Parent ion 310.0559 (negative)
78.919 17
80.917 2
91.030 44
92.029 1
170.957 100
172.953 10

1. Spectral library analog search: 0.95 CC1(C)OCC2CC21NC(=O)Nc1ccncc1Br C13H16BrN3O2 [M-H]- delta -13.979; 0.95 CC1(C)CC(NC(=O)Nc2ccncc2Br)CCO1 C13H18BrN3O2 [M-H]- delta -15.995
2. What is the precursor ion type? [M-H]-
3. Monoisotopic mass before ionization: 311.0633
4. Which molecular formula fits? C13H18BrN3O
5. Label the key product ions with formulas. 170.957 C5H4BrN2-; 91.030 C5H3N2-; 78.919 Br-
6. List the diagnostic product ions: 78.919 = bromide
7. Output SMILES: CC1(C)CCCC1NC(=O)Nc1ccncc1Br
8. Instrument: Bruker timsTOF Pro 2
9. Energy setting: 40 eV
10. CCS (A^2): 167.5
